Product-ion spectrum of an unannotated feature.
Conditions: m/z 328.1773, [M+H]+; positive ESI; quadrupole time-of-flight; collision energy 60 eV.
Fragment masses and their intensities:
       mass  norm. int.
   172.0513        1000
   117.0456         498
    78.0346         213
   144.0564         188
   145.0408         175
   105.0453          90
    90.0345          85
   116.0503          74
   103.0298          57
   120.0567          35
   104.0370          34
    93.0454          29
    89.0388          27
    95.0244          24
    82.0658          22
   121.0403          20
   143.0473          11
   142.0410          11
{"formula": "C17H21N5O2", "smiles": "CNC(=O)CC1CCN(C(=O)c2cnn(-c3cccnc3)c2)CC1"}
